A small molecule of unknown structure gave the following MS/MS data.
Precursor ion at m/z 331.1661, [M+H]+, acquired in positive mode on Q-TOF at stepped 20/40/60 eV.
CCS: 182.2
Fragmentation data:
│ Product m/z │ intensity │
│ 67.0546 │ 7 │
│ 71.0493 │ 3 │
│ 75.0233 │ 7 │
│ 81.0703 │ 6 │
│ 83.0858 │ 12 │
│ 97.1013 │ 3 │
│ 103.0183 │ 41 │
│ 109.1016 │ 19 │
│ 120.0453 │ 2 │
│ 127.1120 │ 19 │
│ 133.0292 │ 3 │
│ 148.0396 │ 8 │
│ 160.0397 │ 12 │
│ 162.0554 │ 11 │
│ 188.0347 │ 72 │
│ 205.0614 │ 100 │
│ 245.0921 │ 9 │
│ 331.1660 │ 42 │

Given [M+H]+, one obtains M = 331.1661 - 1.0073 = 330.1588 Da.
Within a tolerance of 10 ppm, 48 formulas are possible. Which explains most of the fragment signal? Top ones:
C11H22N8O2S +0.5 ppm, 94%
C18H22N2O4 +2.6 ppm, 100%
C16H24F2N2OS +3.3 ppm, 90%
C13H23ClN6O2 +5.2 ppm, 78%
The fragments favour C18H22N2O4 (+2.6 ppm; RDBE 9).
Fragment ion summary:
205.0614 C10H9N2O3+, loss of C8H14O
188.0347 C10H6NO3+, loss of C8H17NO
127.1120 C8H15O+, loss of C10H8N2O3
109.1016 C8H13+, loss of C10H10N2O4
103.0183 C7H3O+, loss of C11H20N2O3
Fragment-to-structure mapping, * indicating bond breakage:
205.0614 *NC(=O)c1ccc2c(c1)C(=O)N(C)C2=O
188.0347 *C(=O)c1ccc2c(c1)C(=O)N(C)C2=O
127.1120 *C(CC)C1CCOCC1
The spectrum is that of 2-methyl-N-[1-(oxan-4-yl)propyl]-1,3-dioxo-2,3-dihydro-1H-isoindole-5-carboxamide, C18H22N2O4, SMILES CCC(NC(=O)c1ccc2c(c1)C(=O)N(C)C2=O)C1CCOCC1.
